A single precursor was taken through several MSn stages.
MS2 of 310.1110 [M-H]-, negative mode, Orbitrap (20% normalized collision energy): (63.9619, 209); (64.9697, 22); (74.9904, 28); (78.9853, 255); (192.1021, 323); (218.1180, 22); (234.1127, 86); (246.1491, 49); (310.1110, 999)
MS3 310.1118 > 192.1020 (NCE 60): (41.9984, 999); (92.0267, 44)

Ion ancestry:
C15H20NO4S- -(C4H6O2S)-> C11H14NO2-
What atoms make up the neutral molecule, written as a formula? C15H21NO4S
Molecular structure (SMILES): CCCCOc1ccc(C(=O)NC2CCS(=O)(=O)C2)cc1
